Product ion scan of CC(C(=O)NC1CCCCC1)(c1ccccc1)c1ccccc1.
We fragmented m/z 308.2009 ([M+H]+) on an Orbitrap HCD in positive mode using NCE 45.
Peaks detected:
55.054 14 C4H7+
69.033 5 C4H5O+
83.085 11 C6H11+
91.054 3
98.096 6 C6H12N+
103.054 19 C8H7+
105.070 3 C8H9+
112.075 32 C6H10NO+
120.080 100 C8H10N+
131.049 4 C9H7O+
148.075 60 C9H10NO+
181.101 41 C14H13+
202.159 18 C14H20N+
209.096 3 C15H13O+
226.123 5 C15H16NO+
308.202 3
